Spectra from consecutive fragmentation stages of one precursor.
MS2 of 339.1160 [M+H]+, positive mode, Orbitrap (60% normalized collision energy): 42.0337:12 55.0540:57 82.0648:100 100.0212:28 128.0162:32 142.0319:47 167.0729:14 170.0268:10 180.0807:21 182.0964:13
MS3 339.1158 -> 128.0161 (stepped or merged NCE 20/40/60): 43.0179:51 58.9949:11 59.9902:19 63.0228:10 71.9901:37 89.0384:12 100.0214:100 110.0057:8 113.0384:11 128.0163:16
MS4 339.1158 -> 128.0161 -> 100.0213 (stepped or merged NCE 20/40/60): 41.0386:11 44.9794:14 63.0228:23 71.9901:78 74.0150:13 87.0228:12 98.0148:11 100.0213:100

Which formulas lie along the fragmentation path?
C19H19N2O2S+ -(C14H13NO)-> C5H6NOS+ -(CO)-> C4H6NS+
Q: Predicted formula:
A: C19H18N2O2S
Q: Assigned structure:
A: Cc1nc(SCC(=O)N(c2ccccc2)c2ccccc2)oc1C
